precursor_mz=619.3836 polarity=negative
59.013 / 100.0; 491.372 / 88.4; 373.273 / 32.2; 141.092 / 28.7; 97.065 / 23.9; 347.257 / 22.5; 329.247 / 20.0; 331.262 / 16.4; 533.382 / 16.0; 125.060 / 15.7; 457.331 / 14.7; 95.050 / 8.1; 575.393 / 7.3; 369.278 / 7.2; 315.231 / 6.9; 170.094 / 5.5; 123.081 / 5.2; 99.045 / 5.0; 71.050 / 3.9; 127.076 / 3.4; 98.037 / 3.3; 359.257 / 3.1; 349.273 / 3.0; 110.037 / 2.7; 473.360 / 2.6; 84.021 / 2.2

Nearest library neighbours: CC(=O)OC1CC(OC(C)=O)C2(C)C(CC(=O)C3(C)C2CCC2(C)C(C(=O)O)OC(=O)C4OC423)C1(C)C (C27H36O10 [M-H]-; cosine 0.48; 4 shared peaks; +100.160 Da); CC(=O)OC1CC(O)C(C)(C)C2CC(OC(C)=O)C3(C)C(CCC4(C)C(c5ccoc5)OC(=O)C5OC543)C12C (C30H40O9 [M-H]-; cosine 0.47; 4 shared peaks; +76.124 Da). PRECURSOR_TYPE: [M-H]-. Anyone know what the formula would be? C35H56O9. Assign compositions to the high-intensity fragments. 491.372 C30H51O5-, 373.273 C24H37O3-, 347.257 C22H35O3-, 331.262 C22H35O2-, 329.247 C22H33O2-, 141.092 C8H13O2-, 97.065 C6H9O-, 59.013 C2H3O2-. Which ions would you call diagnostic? 59.013 = acetate or sugar cross-ring ion. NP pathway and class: Terpenoids; Triterpenoids; Dammarane and Protostane triterpenoids. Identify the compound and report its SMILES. C=C(C)C(O)CCC(C)(O)C1(O)CCC2(C)C1C(OC(C)=O)CC1C3(C)CCC(OC(=O)CC(=O)O)C(C)(C)C3CCC12C. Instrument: Orbitrap ID-X. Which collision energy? NCE 15/20/60 merged.
